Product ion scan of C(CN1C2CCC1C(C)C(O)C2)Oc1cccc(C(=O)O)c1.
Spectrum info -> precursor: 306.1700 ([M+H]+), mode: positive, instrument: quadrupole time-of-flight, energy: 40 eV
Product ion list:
- +++ (30-100%): 260.128 [C15H18NO3+]
- ++ (5-30%): 79.055 [C6H7+] / 81.070 [C6H9+] / 94.066 [C6H8N+] / 95.074 [C6H9N+] / 108.081 [C7H10N+] / 121.066 [C8H9O+] / 122.097 [C8H12N+] / 123.105 [C8H13N+] / 246.113 [C14H16NO3+] / 288.160 [C17H22NO3+]
- + (0-5%): 91.055 [C7H7+] / 96.081 [C6H10N+] / 176.072 [C10H10NO2+] / 258.112 [C15H16NO3+] / 306.170 [C17H24NO4+]
